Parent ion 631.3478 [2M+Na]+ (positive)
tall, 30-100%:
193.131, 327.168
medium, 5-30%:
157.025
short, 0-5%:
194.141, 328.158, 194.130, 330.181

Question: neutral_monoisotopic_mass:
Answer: 304.1787
Question: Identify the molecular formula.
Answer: C17H24N2O3
Question: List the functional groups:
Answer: amide, phenol, benzene ring
Question: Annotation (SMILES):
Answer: Cc1ccc(O)c(C(=O)NC(CC(N)=O)C2CCCCC2)c1
Question: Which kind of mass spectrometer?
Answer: Bruker timsTOF Pro 2
Question: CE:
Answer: 60 eV
Question: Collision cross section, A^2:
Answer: 255.8
